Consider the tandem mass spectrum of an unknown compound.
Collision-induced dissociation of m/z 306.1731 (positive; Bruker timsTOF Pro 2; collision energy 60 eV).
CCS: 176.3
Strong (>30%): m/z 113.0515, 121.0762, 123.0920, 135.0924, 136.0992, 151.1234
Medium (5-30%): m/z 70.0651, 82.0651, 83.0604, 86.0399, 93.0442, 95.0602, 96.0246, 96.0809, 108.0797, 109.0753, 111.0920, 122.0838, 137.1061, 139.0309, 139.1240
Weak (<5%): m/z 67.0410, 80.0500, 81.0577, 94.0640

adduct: [M+H]+
formula: C15H20FN5O
smiles: CCc1nn(C)c(CC)c1CNC(=O)Nc1ccncc1F
